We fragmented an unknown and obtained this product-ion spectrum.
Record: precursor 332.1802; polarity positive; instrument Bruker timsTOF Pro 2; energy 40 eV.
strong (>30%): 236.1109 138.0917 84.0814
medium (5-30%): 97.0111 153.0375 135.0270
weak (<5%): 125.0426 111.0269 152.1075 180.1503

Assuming [M+H]+, subtracting the adduct gives 332.1802 - 1.0073 = 331.1729 Da for the neutral.
How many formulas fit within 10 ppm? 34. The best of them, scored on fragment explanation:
C18H25N3OS +3.3 ppm, 100%
C15H23F2N3O3 +6.6 ppm, 100%
C11H22FN9S +7.9 ppm, 100%
Both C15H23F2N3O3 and C18H25N3OS rationalize the MS/MS pattern to the same extent, and the correct formula is C18H25N3OS (+3.3 ppm, RDBE 8).
How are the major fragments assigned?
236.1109 C13H18NOS+, loss of C5H8N2
153.0375 C8H9OS+, loss of C10H17N3
138.0917 C8H12NO+, loss of C10H14N2S
135.0270 C8H7S+, loss of C10H19N3O
125.0426 C7H9S+, loss of C11H17N3O
97.0111 C5H5S+, loss of C13H21N3O
84.0814 C5H10N+, loss of C13H16N2OS
Which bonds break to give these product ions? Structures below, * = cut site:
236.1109 *CC1CCCN1C(=O)CCCc1cccs1
153.0375 *C(=O)CCCc1cccs1
125.0426 *CCCc1cccs1
97.0111 *Cc1cccs1
The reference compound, Cc1cc(C)n(CC2CCCN2C(=O)CCCc2cccs2)n1, has the formula C18H25N3OS.
Configuration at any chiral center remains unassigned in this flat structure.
